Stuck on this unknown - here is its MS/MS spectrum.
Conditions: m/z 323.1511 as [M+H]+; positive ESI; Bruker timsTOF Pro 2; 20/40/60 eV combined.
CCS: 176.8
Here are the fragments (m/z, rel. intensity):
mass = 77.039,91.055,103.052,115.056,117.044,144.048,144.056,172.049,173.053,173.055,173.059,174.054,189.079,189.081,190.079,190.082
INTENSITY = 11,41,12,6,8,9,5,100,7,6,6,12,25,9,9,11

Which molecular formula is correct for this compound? C18H18N4O2. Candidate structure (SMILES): O=C(NC(CCO)c1ccccc1)c1ncn(-c2ccccc2)n1.
